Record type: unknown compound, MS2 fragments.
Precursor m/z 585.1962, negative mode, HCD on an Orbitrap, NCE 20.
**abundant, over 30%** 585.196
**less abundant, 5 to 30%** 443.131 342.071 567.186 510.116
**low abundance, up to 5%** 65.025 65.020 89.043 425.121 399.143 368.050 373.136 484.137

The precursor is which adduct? [M-H]-
What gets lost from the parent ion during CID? H2O (water) to 567.186
From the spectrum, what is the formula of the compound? C34H35ClN2O3S
Give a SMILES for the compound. n1c(COc2ccc3c(c2)c(SC(C)(C)C)c(CC(C)(C)C(=O)O)n3Cc2ccc(Cl)cc2)ccc2ccccc12
Give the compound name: Quiflapon
